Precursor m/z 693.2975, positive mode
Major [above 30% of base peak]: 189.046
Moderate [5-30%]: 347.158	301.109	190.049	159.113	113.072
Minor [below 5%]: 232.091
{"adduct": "[2M+H]+", "formula": "C17H19FN4O3", "precursor_ion": "C34H39F2N8O6+", "rdbe": "10", "smiles": "CCOC(=O)N1CCN(C(=O)c2cc(-c3ccc(F)cc3)[nH]n2)CC1", "instrument": "Bruker timsTOF Pro 2", "collision_energy": "60 eV", "ccs": "273.0"}
